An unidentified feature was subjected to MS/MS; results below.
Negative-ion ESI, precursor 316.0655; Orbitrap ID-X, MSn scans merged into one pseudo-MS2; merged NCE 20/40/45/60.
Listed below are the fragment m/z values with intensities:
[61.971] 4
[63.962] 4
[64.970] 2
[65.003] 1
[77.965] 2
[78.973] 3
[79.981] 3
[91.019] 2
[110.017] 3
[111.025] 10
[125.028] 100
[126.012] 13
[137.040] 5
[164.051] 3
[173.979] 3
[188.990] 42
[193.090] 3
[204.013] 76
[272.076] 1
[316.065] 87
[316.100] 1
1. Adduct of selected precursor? [M-H]-
2. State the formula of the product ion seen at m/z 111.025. C6H4FO-
3. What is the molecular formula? C13H16FNO5S
4. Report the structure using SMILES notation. COc1ccc(S(=O)(=O)NC2CCC(C(=O)O)C2)cc1F
5. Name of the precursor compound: rac-(1R,3S)-3-(3-fluoro-4-methoxybenzenesulfonamido)cyclopentane-1-carboxylic acid
